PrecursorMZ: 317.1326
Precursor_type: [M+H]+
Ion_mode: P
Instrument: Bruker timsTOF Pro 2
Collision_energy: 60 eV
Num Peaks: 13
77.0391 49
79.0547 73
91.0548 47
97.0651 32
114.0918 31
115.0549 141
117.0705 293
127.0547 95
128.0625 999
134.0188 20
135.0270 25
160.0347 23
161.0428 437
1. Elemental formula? C17H20N2O2S
2. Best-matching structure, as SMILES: CC(NC(=O)NC1CC2CCC1O2)c1csc2ccccc12
